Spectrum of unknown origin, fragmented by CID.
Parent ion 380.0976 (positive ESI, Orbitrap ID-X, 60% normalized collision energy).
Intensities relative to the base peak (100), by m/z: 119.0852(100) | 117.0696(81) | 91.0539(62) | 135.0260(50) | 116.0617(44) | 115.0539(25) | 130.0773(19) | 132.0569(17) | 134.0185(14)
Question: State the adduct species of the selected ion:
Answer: [M+H]+
Question: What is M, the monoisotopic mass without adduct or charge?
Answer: 379.0912
Question: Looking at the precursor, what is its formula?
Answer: C18H22NO4S2+
Question: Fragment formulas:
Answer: 135.0260 C8H7S+; 119.0852 C9H11+; 117.0696 C9H9+; 116.0617 C9H8+; 91.0539 C7H7+
Question: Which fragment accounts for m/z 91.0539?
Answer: C7H7+
Question: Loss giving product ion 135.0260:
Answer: C10H15NO4S
Question: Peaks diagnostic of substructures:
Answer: 91.0539 = benzyl/tropylium
Question: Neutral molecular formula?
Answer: C18H21NO4S2
Question: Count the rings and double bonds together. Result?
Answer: 9
Question: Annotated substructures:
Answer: sulfonamide, benzene ring
Question: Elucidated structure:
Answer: Cc1ccc(CCS(=O)(=O)NC2CS(=O)(=O)Cc3ccccc32)cc1
